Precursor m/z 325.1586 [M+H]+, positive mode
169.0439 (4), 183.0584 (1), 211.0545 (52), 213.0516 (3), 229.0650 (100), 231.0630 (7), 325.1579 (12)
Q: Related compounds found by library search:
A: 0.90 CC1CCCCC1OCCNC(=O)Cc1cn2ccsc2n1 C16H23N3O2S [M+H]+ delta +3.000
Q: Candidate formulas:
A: C16H21F5O (+0.2 ppm), C16H24N2O3S (+1.7 ppm), C17H17FN6 (+4.5 ppm), C16H21FN2O4 (+8.6 ppm); 39 CHNOPSFCl formulas within 10 ppm
Q: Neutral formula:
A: C16H24N2O3S
Q: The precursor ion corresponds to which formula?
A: C16H25N2O3S+
Q: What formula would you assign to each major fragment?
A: 229.0650 C9H13N2O3S+; 211.0545 C9H11N2O2S+; 169.0439 C7H9N2OS+
Q: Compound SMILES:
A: CSc1nc(C)c(CCC(=O)OC2CCCCCC2)c(=O)[nH]1
Q: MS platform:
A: Bruker timsTOF Pro 2
Q: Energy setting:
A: 20 eV
Q: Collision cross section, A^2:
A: 184.8
